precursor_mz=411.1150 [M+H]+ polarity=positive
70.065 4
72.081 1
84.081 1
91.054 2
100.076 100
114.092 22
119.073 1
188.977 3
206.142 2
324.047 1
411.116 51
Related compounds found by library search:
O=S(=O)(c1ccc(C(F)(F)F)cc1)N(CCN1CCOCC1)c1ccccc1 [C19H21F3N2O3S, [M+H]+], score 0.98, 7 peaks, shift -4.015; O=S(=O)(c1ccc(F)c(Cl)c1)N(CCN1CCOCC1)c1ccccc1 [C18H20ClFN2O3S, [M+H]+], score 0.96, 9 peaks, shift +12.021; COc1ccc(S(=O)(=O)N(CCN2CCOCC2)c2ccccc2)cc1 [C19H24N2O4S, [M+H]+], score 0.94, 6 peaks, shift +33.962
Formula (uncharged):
C19H23ClN2O4S
Assign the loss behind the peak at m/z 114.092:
C13H12ClNO3S
Proposed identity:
3-chloro-4-methoxy-N-[2-(morpholin-4-yl)ethyl]-N-phenylbenzene-1-sulfonamide
Annotation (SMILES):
COc1ccc(S(=O)(=O)N(CCN2CCOCC2)c2ccccc2)cc1Cl
Instrument:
Bruker timsTOF Pro 2
Energy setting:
20/40/60 eV combined
Collision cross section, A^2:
192.5
